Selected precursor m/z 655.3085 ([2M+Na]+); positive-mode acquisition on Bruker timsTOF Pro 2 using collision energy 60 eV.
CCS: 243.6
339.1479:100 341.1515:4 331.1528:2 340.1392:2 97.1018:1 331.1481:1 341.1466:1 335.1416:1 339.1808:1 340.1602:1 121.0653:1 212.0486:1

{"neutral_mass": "316.1587", "formula": "C18H21FN2O2", "fragments": "339.1479 C18H21FN2NaO2+", "smiles": "COc1ccc(CNC(=O)N(C)C(C)c2ccc(F)cc2)cc1"}
